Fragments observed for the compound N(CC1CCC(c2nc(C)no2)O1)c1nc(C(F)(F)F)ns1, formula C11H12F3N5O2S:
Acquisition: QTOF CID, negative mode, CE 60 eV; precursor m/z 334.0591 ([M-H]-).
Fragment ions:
+++ (> 30 %): 93.046 [C5H5N2-], 136.012, 167.985 [C3HF3N3S-] | ++ (5–30 %): 66.011, 72.987, 81.047, 95.062 [C5H7N2-], 99.002 [C3H3N2S-], 140.975, 166.977, 194.001 [C5H3F3N3S-], 208.016 [C6H5F3N3S-] | + (≤ 5 %): 68.996 [CF3-], 123.057 [C6H7N2O-], 179.982
Ion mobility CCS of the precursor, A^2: 172.6
